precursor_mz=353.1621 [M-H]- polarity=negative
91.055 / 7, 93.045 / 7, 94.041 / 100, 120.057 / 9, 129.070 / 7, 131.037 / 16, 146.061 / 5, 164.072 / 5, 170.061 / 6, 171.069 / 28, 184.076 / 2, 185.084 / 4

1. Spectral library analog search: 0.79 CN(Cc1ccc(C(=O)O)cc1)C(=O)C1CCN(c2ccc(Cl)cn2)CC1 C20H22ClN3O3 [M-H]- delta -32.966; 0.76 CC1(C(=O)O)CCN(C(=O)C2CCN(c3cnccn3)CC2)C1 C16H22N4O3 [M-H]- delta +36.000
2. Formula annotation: C19H22N4O3
3. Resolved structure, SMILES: c1cnc(N2CCC(C(=O)N(CC(=O)O)Cc3ccccc3)CC2)cn1
4. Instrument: Bruker timsTOF Pro 2
5. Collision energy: 60 eV
6. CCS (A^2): 194.0
